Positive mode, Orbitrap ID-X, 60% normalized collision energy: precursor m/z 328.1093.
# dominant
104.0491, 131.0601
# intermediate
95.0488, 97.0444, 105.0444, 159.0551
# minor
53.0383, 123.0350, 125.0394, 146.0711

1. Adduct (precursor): [M+H]+
2. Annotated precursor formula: C17H15FN3O3+
3. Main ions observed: 159.0551 C9H7N2O+; 131.0601 C8H7N2+; 104.0491 C7H6N+; 97.0444 C6H6F+; 95.0488 C6H7O+
4. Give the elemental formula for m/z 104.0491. C7H6N+
5. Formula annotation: C17H14FN3O3
6. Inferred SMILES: O=C(COc1ccc(F)cc1)NCc1nccnc1-c1ccco1
